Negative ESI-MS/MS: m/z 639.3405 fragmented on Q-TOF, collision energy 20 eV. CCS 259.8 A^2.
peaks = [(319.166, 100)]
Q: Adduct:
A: [2M-H]-
Q: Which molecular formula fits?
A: C17H24N2O4
Q: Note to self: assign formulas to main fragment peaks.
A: 319.166 C17H23N2O4-
